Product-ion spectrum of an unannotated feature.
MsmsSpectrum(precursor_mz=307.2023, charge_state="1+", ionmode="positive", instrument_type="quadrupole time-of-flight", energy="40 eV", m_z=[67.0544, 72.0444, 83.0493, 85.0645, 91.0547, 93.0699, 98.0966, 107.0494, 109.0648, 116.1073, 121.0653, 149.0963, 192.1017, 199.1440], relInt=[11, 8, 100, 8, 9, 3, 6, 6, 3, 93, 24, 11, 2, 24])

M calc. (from [M+H]+): 307.2023 - 1.0073 = 306.1950 Da
Considering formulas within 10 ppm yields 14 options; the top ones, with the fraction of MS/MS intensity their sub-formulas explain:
C10H26N8OS 0.0 ppm, 84%
C17H26N2O3 +2.2 ppm, 100%
C10H23FN8O2 +7.3 ppm, 84%
Preferred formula C17H26N2O3 -- +2.2 ppm, RDBE 6, strongest fragment support.
Here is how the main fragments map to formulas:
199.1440 C10H19N2O2+, loss of C7H8O
149.0963 C10H13O+, loss of C7H14N2O2
121.0653 C8H9O+, loss of C9H18N2O2
116.1073 C6H14NO+, loss of C11H13NO2
91.0547 C7H7+, loss of C10H20N2O3
83.0493 C5H7O+, loss of C12H20N2O2
67.0544 C5H7+, loss of C12H20N2O3
Substructure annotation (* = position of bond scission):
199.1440 *CC(C)NC(=O)N(C)CC1CCOC1
149.0963 *C(C)COc1ccc(C)cc1
121.0653 *COc1ccc(C)cc1
116.1073 *N(C)CC1CCOC1
Assigned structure Cc1ccc(OCC(C)NC(=O)N(C)CC2CCOC2)cc1; molecular formula C17H26N2O3.
